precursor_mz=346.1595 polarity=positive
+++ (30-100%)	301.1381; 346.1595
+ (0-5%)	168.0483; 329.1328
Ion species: [M+H]+
Top-ranked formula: C18H23N3O2S
What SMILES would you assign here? CCCc1nc(C)c(C(=O)NC(C(N)=O)C(C)c2ccccc2)s1
Instrument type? Bruker timsTOF Pro 2
Energy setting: 20 eV
Collision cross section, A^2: 189.1
